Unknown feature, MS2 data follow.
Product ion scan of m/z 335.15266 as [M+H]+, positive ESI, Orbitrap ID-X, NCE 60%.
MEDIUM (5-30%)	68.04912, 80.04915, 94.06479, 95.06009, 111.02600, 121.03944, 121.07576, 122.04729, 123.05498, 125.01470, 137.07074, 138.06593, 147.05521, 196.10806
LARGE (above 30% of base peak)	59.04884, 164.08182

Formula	C16H22N4O2S
Smiles	O(C)CCn1nc(C)c(NC(=O)N2CCc3sccc3C2)c1C
